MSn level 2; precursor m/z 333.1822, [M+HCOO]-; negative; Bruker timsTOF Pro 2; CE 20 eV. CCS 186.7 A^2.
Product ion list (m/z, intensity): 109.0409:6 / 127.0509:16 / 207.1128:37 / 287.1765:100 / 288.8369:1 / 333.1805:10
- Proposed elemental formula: C17H24N2O2
- Which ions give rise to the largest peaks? 287.1765 C17H23N2O2-, 207.1128 C11H15N2O2-, 127.0509 C5H7N2O2-, 109.0409 C5H5N2O-
- What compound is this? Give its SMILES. O=C(NC1CC=CCC1)C1CC1C(=O)NC1CC=CCC1
